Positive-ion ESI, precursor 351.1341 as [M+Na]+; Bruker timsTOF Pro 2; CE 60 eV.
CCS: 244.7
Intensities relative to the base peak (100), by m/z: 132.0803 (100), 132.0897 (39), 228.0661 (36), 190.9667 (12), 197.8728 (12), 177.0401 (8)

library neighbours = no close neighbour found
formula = C18H20N2O4
precursor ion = C18H20N2NaO4+
fragments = 228.0661 C13H10NO3+; 132.0803 C9H10N+
smiles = O=C(O)C1CC2CCC1N2C(=O)CN1C(=O)CCc2ccccc21
